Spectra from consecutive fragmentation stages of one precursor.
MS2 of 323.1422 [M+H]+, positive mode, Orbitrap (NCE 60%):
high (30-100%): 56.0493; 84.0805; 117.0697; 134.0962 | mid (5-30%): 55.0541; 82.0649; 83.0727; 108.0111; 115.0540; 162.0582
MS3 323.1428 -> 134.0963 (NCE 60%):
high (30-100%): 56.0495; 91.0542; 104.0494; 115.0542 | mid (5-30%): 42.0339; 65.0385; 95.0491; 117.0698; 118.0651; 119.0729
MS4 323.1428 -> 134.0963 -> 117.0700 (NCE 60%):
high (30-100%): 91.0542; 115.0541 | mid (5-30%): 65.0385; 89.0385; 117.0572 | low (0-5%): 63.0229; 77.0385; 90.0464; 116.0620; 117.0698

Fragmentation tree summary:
C16H23N2O3S+ -(C7H11NO3S)-> C9H12N+ -(H3N)-> C9H9+
What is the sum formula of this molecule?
C16H22N2O3S
Assigned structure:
CS(=O)(=O)N1CCC(C(=O)NC2(c3ccccc3)CC2)CC1
